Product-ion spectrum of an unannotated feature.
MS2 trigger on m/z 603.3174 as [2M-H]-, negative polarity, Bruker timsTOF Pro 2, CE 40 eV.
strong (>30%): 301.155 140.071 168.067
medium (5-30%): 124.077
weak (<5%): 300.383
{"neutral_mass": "302.1630", "precursor_ion": "C34H43N4O6-", "formula": "C17H22N2O3", "smiles": "C1CCc2ccccc2N1C(=O)CN1CCCC(C(=O)O)C1", "name": "1-[2-oxo-2-(1,2,3,4-tetrahydroquinolin-1-yl)ethyl]piperidine-3-carboxylic acid"}
